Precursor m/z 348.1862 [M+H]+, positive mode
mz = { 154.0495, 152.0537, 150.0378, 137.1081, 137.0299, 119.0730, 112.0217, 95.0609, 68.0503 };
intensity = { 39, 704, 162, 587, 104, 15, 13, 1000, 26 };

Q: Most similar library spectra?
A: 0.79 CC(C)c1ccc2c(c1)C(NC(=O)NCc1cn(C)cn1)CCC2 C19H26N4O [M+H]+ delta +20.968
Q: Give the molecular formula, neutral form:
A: C17H25N5OS
Q: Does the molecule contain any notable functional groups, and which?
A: urea, pyrazole, thiazole
Q: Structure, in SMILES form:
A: Cc1csc(C(NC(=O)NC(C)c2cnn(C(C)C)c2)C2CC2)n1
Q: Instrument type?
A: Bruker timsTOF Pro 2
Q: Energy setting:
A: 40 eV
Q: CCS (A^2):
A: 183.7
